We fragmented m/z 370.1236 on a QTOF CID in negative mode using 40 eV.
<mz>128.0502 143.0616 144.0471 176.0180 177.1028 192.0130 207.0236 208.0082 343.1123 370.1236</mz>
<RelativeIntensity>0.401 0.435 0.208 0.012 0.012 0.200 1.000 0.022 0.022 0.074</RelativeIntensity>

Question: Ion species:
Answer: [M-H]-
Question: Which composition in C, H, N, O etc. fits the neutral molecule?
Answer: C19H21N3O3S
Question: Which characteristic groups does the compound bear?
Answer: sulfonamide; benzene ring; pyridine
Question: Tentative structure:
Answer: Cc1c(C2CCCCC2)noc1NS(=O)(=O)c1cccc2cnccc12
Question: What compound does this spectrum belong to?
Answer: N-(3-cyclohexyl-4-methyl-1,2-oxazol-5-yl)isoquinoline-5-sulfonamide
